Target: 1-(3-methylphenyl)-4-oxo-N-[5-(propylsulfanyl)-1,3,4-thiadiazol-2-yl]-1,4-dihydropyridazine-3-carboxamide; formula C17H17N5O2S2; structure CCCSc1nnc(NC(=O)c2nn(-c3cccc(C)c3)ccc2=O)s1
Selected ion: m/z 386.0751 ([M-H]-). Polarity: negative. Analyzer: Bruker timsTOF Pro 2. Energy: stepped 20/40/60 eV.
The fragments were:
130.0661 5
158.0612 100
185.0721 10 C11H9N2O-
227.0066 5
253.0730 22
386.0745 38 C17H16N5O2S2-
